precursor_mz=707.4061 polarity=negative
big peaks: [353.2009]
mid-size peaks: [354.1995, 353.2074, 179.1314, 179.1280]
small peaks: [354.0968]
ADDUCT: [2M-H]-
FORMULA: C20H26N4O2
FRAGMENTS: 179.1314 C9H15N4-
GROUPS: amide, methoxy, benzene ring, piperidine
SMILES: CCc1nc(C2CCN(C(=O)C3CC3c3ccc(OC)cc3)CC2)n[nH]1
NAME: rac-4-(5-ethyl-1H-1,2,4-triazol-3-yl)-1-[(1R,2R)-2-(4-methoxyphenyl)cyclopropanecarbonyl]piperidine
INSTRUMENT: Bruker timsTOF Pro 2
COLLISION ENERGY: 60 eV
CCS: 265.8
